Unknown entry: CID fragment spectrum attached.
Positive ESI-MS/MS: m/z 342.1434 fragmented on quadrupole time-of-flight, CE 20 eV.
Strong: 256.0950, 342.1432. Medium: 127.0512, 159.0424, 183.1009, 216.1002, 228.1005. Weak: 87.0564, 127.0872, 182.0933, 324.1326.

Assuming [M+H]+, what neutral mass results? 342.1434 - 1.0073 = 341.1361 Da.
Taking C16H18F3N3O2 from the 55 candidates at 10 ppm (+3.0 ppm error, RDBE 8).
Subformula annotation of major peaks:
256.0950 C13H13F3NO+, loss of C3H6N2O
228.1005 C12H13F3N+, loss of C4H6N2O2
216.1002 C11H13F3N+, loss of C5H6N2O2
159.0424 C8H6F3+, loss of C8H13N3O2
127.0512 C5H7N2O2+, loss of C11H12F3N
Candidate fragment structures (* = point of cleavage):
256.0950 *C(=O)CN(Cc1ccccc1C(F)(F)F)C1CC1
228.1005 *CN(Cc1ccccc1C(F)(F)F)C1CC1
216.1002 *N(Cc1ccccc1C(F)(F)F)C1CC1
159.0424 *Cc1ccccc1C(F)(F)F
Our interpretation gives 1-{2-[cyclopropyl({[2-(trifluoromethyl)phenyl]methyl})amino]acetyl}imidazolidin-2-one (C16H18F3N3O2): C1CN(C(=O)CN(Cc2ccccc2C(F)(F)F)C2CC2)C(=O)N1
